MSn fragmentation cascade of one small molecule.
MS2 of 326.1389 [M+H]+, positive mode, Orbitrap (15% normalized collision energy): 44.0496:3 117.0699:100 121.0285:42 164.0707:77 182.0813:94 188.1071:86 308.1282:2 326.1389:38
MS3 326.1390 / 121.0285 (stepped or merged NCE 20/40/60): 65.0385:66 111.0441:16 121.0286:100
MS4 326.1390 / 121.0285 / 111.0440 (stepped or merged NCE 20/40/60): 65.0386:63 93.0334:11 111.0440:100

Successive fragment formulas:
C19H20NO4+, minus C12H15NO2 gives C7H5O2+
{"formula": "C19H19NO4", "smiles": "c1cc(C(=O)O)ccc1OCCNC(=O)C1CCc2ccccc21", "name": "4-{2-[(2,3-dihydro-1H-inden-1-yl)formamido]ethoxy}benzoic acid"}
